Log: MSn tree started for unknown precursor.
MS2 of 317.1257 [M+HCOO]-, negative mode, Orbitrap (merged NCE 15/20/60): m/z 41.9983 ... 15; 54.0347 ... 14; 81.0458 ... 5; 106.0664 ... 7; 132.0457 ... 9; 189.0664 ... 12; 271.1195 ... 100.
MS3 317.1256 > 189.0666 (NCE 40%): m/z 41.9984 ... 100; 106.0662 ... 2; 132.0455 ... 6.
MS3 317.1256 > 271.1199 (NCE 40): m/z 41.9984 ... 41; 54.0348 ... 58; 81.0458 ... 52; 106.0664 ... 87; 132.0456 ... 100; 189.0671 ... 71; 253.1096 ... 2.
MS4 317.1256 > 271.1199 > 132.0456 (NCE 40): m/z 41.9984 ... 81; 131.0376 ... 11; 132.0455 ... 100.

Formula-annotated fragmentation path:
C15H17N4O4- -(C5H8N2O2)-> C10H9N2O2-
C15H17N4O4- -(CH2O2)-> C14H15N4O2- -(C6H9N3O)-> C8H6NO-
Q: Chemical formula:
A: C14H16N4O2
Q: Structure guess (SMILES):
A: CNC(=O)c1ccc(C)c(NC(=O)c2ccnn2C)c1
